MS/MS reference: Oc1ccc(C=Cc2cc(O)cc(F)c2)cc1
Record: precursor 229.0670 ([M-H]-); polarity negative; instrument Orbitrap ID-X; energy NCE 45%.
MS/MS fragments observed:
143.0498 <999>
229.0662 <830>
180.0576 <392>
181.0654 <391>
227.0507 <341>
209.0602 <285>
208.0523 <253>
167.0497 <196>
